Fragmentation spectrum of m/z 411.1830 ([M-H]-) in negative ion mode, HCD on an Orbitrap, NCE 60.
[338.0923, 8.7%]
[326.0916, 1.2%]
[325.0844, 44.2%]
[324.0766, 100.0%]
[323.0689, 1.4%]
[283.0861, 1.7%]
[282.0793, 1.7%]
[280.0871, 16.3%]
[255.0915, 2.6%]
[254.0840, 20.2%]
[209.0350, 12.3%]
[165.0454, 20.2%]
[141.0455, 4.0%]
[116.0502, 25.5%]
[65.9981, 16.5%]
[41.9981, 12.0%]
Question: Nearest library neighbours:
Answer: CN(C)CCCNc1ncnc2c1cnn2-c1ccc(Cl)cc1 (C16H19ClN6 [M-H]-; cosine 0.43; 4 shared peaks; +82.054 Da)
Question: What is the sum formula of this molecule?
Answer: C25H24N4O2
Question: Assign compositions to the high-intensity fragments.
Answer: 325.0844 C20H11N3O2-, 324.0766 C20H10N3O2-, 254.0840 C18H10N2-, 165.0454 C11H5N2-, 116.0502 C8H6N-
Question: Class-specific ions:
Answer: 41.9981 = cyanate
Question: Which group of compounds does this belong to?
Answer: Indoles and derivatives / N-alkylindoles
Question: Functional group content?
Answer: imide, tertiary amine, benzene ring, indole
Question: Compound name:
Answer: bisindolylmaleimide i
Question: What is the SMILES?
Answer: [nH]1cc(C2=C(c3cn(CCCN(C)C)c4ccccc34)C(=O)NC2=O)c2ccccc12
